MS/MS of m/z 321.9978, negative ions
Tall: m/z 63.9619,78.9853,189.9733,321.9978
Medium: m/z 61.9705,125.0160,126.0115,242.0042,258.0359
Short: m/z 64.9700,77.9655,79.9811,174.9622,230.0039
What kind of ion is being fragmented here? [M-H]-
Monoisotopic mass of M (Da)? 323.0053
Formula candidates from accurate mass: C11H14ClNO4S2 (-0.6 ppm), C12H13Cl2FNO2P (+1.8 ppm), C7H15FNO6PS2 (-3.6 ppm), C6H9ClF3N5O3S (-4.9 ppm); 43 CHNOPSFCl formulas within 5 ppm
Chemical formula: C11H14ClNO4S2
Which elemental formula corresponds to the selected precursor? C11H13ClNO4S2-
Which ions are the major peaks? 189.9733 C6H5ClNO2S-; 78.9853 CH3O2S-; 63.9619 O2S-
Output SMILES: c1cc(Cl)ccc1S(=O)(=O)NC1(C)CCS(=O)(=O)C1
Which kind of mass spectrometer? Orbitrap ID-X, MSn scans merged into one pseudo-MS2
Which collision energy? NCE 20/40/45/60 merged
